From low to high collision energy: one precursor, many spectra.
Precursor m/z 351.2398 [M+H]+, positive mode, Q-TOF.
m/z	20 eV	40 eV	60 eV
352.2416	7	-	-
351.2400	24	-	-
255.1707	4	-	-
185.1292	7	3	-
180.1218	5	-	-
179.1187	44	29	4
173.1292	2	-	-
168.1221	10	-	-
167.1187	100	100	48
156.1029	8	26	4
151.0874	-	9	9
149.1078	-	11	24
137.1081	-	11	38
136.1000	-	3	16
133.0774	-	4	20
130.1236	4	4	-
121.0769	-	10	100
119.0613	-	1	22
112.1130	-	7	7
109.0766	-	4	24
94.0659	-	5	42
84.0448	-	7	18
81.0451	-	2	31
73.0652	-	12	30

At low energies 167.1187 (C9H15N2O+) dominates the spectrum; 121.0769 (C7H9N2+) does so at high energies.
Formula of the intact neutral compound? C18H30N4O3. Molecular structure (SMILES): c1(C2OCCC2CNC(=O)N2CC(C)OC(C)(C)C2)ccnn1CC.
